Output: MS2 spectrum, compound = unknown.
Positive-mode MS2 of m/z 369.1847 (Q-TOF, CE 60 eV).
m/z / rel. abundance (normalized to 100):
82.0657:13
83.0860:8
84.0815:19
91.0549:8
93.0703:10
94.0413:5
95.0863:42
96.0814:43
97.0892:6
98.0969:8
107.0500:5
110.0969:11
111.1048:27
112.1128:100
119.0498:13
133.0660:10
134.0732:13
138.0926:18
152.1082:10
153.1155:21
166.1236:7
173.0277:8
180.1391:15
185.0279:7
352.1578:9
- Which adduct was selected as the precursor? [M+H]+
- What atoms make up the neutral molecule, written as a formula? C18H28N2O4S
- Identity: 1-[2-(aminomethyl)-3-methylpiperidin-1-yl]-4-(4-methanesulfonylphenoxy)butan-1-one
- Structure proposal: CC1CCCN(C(=O)CCCOc2ccc(S(C)(=O)=O)cc2)C1CN
